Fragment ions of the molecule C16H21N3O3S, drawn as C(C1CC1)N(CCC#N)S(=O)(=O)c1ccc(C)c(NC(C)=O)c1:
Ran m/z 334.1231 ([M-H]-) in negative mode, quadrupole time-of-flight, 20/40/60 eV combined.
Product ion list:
strong (>30%): 239.086 281.096
medium (5-30%): 105.058 147.069 169.020 334.123
weak (<5%): 134.028
